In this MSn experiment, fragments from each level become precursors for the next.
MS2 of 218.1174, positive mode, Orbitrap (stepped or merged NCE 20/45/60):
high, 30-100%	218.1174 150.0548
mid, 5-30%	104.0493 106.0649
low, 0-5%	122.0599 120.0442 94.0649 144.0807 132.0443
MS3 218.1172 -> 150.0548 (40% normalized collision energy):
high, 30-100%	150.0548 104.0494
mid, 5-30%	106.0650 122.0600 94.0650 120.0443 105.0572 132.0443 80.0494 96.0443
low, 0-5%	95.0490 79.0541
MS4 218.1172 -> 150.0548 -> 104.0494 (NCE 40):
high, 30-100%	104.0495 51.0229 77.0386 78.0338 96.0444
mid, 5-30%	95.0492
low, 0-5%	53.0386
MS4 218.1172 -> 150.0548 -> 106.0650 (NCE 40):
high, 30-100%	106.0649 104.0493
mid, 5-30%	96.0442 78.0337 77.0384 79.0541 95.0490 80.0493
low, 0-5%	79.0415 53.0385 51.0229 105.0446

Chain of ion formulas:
C13H16NO2+ -(C5H8)-> C8H8NO2+ -(CH2O2)-> C7H6N+
C13H16NO2+ -(C5H8)-> C8H8NO2+ -(CO2)-> C7H8N+
adduct: [M+H]+
formula: C13H15NO2
smiles: O=C(O)C1(c2cccnc2)CC2(CCC2)C1
